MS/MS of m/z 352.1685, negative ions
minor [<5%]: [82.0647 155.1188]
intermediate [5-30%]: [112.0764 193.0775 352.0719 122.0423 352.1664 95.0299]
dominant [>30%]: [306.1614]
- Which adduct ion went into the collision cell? [M+HCOO]-
- Molecule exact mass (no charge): 307.1696
- Formulas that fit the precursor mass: C9H22FN9S (0.0 ppm), C16H22FN3O2 (+2.3 ppm), C11H23ClFN7 (+5.0 ppm), C19H21N3O (+6.0 ppm); 15 CHNOPSFCl formulas within 10 ppm
- Formula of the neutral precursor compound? C16H22FN3O2
- Rings/DBs: 7
- 2D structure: N(CCN1CCCCCC1=O)C(=O)NCc1ccc(F)cc1
- Identify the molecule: 3-[(4-fluorophenyl)methyl]-1-[2-(2-oxoazepan-1-yl)ethyl]urea
- Instrument: Bruker timsTOF Pro 2
- CE: stepped 20/40/60 eV
- Collision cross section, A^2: 181.0
